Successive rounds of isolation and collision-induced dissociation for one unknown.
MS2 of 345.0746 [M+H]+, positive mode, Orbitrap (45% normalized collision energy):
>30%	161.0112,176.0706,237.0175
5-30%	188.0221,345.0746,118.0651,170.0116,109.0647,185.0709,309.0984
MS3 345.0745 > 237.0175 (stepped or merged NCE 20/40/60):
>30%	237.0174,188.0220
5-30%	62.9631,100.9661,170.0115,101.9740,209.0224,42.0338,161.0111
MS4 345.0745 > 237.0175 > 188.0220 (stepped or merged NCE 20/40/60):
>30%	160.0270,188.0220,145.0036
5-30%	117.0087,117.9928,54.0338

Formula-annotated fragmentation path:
C16H14ClN4O3+ -(C7H8O)-> C9H6ClN4O2+
formula	C16H13ClN4O3
smiles	COc1cnn(-c2cc(Oc3ccc(C)cc3)ncn2)c(=O)c1Cl
